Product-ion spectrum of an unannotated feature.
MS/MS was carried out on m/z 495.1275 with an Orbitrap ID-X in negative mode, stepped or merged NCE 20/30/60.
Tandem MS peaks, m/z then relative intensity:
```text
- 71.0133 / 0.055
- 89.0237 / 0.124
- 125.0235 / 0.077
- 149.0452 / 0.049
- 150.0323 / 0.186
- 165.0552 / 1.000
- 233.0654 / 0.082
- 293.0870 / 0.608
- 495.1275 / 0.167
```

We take [M+Cl]-, so the intact neutral weighs 495.1275 - 34.9694 = 460.1581 Da.
Candidates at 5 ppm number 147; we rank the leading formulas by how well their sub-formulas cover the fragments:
C16H24F4N4O7 0.0 ppm, 100%
C20H28O12 0.0 ppm, 100%
C14H21FN10O7 +0.5 ppm, 100%
Result: C20H28O12 (0.0 ppm, RDBE 7). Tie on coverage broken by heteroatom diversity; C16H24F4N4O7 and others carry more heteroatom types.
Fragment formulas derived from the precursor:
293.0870 C11H17O9-, loss of C9H11ClO3
233.0654 C9H13O7-, loss of C11H15ClO5
165.0552 C9H9O3-, loss of C11H19ClO9
150.0323 C8H6O3-, loss of C12H22ClO9
149.0452 C5H9O5-, loss of C15H19ClO7
125.0235 C6H5O3-, loss of C14H23ClO9
89.0237 C3H5O3-, loss of C17H23ClO9
71.0133 C3H3O2-, loss of C17H25ClO10
Biosynthetic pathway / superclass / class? Polyketides; Phloroglucinols; Acyl phloroglucinols
What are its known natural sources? Paeonia suffruticosa
The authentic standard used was Apiopaeonoside, C20H28O12, SMILES COc1ccc(C(C)=O)c(OC2OC(COC3OCC(O)(CO)C3O)C(O)C(O)C2O)c1.
Isomers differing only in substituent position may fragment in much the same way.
